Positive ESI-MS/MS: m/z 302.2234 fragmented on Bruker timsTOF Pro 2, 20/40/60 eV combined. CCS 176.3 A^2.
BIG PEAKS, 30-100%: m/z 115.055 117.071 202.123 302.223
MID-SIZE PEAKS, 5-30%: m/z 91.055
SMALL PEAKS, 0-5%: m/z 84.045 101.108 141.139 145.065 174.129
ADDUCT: [M+H]+
FRAGMENTS: 202.123 C13H16NO+; 145.065 C10H9O+; 117.071 C9H9+; 115.055 C9H7+; 91.055 C7H7+
FORMULA: C18H27N3O
SMILES: c1ccc(C2(C(=O)NCC(C)N3CCN(C)CC3)CC2)cc1
